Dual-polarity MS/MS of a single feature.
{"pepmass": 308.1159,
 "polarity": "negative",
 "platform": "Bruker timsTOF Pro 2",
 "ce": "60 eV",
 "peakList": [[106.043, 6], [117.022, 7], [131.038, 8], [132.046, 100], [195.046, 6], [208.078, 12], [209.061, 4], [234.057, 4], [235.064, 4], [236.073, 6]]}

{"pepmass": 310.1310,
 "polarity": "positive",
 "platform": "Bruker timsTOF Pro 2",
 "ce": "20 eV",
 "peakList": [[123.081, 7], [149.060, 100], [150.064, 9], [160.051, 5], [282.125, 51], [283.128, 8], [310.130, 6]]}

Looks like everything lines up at 309.1232 from 308.1159 as [M-H]-; 309.1237 from 310.1310 as [M+H]+ neutral.
- Candidate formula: C16H15N5O2
- Determine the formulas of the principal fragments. from the [M+H]+ precursor, 149.060 C9H9O2+; 123.081 C8H11O+
- Proposed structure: COc1ccc(C(=O)Nc2cccc(-c3nnn[nH]3)c2)c(C)c1
